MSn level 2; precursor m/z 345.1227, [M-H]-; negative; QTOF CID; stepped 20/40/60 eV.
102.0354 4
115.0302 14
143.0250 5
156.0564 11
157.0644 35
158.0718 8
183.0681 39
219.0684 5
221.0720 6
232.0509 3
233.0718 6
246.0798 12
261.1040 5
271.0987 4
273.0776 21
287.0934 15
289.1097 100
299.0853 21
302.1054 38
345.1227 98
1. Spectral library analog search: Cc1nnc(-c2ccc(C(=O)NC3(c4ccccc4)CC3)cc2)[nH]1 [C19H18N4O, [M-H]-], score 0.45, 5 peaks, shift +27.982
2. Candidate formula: C17H14N8O
3. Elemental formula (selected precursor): C17H13N8O-
4. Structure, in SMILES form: n1nnc(-c2cccc(NC(=O)c3cccc(-c4n[nH]c(C)n4)c3)c2)[nH]1
